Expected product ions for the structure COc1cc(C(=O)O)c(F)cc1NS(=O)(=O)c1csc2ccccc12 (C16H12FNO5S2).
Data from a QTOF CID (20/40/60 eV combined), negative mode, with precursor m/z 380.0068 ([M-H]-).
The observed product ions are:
peak(133.012, 264)[C8H5S-]  peak(212.052, 91)  peak(237.026, 66)  peak(240.029, 53)  peak(256.024, 184)  peak(257.031, 130)  peak(301.022, 137)  peak(380.007, 1000)[C16H11FNO5S2-]
Collision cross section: 179.2
